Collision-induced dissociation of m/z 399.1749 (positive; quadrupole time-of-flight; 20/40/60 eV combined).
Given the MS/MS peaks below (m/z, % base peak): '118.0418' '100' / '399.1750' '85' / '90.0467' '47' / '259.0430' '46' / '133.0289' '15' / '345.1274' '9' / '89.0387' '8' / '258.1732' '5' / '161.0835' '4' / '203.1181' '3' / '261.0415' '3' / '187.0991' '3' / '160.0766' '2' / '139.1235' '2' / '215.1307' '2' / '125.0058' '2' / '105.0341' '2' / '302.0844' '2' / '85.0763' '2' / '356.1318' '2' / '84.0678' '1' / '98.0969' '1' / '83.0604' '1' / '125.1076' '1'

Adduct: [M+H]+
Formula: C22H26N2O3S
Smiles: O=C(c1ccc(CS(=O)(=O)c2ccccc2)cc1)N1CCN(CC2CC2)CC1
